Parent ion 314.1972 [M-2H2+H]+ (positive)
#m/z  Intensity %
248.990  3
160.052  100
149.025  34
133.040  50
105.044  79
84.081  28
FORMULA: C17H27N5O
SMILES: O=C(c1cn[nH]c1C1CCNC1)N1CCC(N2CCCCC2)C1
INSTRUMENT: Bruker timsTOF Pro 2
COLLISION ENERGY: 60 eV
CCS: 172.0
